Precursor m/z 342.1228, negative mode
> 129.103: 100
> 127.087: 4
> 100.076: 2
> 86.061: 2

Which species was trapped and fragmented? [M+HCOO]-. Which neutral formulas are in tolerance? C14H20ClN3O2 (+0.6 ppm), C12H16F5N3 (-6.2 ppm), C20H15N3 (-6.7 ppm), C12H19ClF3N3 (+8.9 ppm); 26 CHNOPSFCl formulas within 10 ppm. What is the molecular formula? C14H20ClN3O2. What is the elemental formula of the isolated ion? C15H21ClN3O4-. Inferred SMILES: N(CCNC(=O)C(C)C)C(=O)NCc1ccccc1Cl. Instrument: Bruker timsTOF Pro 2. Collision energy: 40 eV. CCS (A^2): 183.7.
